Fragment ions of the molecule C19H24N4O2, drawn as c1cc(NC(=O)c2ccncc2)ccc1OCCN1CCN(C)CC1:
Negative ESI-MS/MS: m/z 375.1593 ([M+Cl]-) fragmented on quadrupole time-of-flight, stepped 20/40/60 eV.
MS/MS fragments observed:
134.025 368 C7H4NO2- | 212.059 654 | 339.182 999 C19H23N4O2-
CCS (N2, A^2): 281.0
